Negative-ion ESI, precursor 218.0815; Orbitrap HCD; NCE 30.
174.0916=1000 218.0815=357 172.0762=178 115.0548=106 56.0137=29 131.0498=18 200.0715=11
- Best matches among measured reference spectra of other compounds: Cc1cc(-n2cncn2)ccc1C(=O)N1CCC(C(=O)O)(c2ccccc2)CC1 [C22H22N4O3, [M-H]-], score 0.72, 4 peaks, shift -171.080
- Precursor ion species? [M-H]-
- Neutral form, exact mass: 219.0895
- Which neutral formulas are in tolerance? C7H14ClN5O (+0.4 ppm), C6H14N5O2P (+1.2 ppm), C7H13F4NO2 (+2.4 ppm), C10H15F2NS (-2.5 ppm), C12H13NO3 (-3.5 ppm)
- Composition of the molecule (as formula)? C12H13NO3
- Which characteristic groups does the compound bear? carboxylic acid; amide; benzene ring
- Molecular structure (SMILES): O=C(O)CNC(=O)c1ccc2c(c1)CCC2
